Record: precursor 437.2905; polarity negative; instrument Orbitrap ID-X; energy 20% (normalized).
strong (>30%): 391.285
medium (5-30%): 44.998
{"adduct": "[M+HCOO]-", "formula": "C24H40O4", "precursor_ion": "C25H41O6-", "np_class": "Terpenoids / Steroids", "smiles": "CC(CCC(=O)O)C1CCC2C3C(O)CC4CC(O)CCC4(C)C3CCC12C", "reported_from": "Homo sapiens"}
